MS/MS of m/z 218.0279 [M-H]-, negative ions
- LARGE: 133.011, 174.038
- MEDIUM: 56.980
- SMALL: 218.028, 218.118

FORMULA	C11H9NO2S
PRECURSOR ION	C11H8NO2S-
SMILES	Cc1nc(-c2ccccc2)c(C(=O)O)s1
INSTRUMENT	Orbitrap ID-X
COLLISION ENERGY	NCE 15/20/60 merged
